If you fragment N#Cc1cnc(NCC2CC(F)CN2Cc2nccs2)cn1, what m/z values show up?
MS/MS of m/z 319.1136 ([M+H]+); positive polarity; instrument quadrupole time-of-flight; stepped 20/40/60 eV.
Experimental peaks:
**Big peaks** 94.066 [C6H8N+]; 114.072 [C6H9FN+]; 199.071 [C9H12FN2S+]; 234.116 [C11H13FN5+]; 319.114 [C14H16FN6S+]
**Mid-size peaks** 98.006 [C4H4NS+]; 133.051 [C6H5N4+]; 214.109 [C11H12N5+]
